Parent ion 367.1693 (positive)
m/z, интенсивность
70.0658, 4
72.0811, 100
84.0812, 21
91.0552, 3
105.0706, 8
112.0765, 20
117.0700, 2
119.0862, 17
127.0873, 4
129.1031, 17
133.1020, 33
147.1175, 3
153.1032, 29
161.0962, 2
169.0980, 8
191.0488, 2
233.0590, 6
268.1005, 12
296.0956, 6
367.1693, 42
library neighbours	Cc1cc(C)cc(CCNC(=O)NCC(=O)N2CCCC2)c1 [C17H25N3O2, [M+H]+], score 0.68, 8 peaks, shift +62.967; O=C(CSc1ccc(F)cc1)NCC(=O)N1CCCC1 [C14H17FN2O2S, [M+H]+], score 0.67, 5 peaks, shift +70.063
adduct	[M+H]+
neutral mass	366.1613
formula	C18H26N2O4S
fragments	268.1005 C13H18NO3S+; 153.1032 C8H13N2O+; 133.1020 C10H13+; 129.1031 C6H13N2O+; 119.0862 C9H11+; 112.0765 C6H10NO+; 84.0812 C5H10N+; 72.0811 C4H10N+
groups	amide, sulfone, benzene ring, pyrrolidine
smiles	Cc1c(C)cc(C)c(C)c1S(=O)(=O)CC(=O)NCC(=O)N1CCCC1
instrument	Bruker timsTOF Pro 2
collision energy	stepped 20/40/60 eV
ccs	189.3
